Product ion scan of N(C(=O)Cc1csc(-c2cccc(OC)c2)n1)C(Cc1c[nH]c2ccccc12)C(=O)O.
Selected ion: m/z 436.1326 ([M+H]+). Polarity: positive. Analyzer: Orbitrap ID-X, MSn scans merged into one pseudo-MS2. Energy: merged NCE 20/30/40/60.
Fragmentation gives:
44.9793 426
70.9949 858
132.0807 376 C9H10N+
159.0915 795 C10H11N2+
204.0477 999 C11H10NOS+
206.0839 348
250.0532 357
372.1165 393 C22H18N3OS+
